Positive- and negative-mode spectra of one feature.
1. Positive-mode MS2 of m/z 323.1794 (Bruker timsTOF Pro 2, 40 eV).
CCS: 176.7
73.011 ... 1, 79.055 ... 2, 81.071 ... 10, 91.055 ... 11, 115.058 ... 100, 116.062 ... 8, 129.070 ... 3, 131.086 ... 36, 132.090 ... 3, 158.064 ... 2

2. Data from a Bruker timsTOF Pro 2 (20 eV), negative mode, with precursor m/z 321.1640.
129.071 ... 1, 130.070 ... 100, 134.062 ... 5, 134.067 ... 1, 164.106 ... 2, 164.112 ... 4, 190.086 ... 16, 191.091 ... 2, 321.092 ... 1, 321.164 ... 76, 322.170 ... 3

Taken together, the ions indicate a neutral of 322.1721 from 323.1794 as [M+H]+, 322.1713 from 321.1640 as [M-H]-.
formula: C17H26N2O2S
fragments: from the [M+H]+ precursor, 131.086 C10H11+; 115.058 C6H11S+; 91.055 C7H7+; 81.071 C6H9+
smiles: CC1(CNC(=O)NC(CCCO)c2ccccc2)CCCS1
